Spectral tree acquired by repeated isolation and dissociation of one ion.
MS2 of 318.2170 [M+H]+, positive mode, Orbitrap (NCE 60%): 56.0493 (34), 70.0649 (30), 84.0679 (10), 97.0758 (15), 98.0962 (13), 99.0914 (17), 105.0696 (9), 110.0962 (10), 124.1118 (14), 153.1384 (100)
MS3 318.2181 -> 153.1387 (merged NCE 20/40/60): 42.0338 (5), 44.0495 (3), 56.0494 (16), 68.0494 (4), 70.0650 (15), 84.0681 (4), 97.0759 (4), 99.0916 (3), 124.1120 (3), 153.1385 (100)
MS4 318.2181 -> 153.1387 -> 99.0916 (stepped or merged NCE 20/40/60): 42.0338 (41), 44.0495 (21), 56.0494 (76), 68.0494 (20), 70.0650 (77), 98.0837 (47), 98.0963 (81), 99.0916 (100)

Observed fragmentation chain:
C18H28N3O2+ -(C9H11NO2)-> C9H17N2+ -(C4H6)-> C5H11N2+
formula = C18H27N3O2
smiles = O=C(NCCc1ccccc1)N1CCN(CC(O)C2CC2)CC1
